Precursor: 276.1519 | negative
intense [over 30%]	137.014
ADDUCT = [M-H]-
FORMULA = C15H20FN3O
GROUPS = urea, pyridine, aryl fluoride
SMILES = O=C(Nc1ccc(F)nc1)N1CC(C2CCCCC2)C1
NAME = 3-cyclohexyl-N-(6-fluoropyridin-3-yl)azetidine-1-carboxamide
INSTRUMENT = Bruker timsTOF Pro 2
COLLISION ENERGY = 60 eV
CCS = 181.6
